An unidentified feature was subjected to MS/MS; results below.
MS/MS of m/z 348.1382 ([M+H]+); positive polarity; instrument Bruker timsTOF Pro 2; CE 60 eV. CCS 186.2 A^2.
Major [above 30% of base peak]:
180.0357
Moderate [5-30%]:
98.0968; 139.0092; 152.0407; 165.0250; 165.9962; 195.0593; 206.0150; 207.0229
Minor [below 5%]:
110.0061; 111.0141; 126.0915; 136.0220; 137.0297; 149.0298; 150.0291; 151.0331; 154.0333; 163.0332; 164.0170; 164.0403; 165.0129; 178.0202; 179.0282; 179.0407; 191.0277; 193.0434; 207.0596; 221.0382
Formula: C17H21N3O3S
Smiles: COc1cc2nc(C)sc2cc1NC(=O)CN1CCCCCC1=O
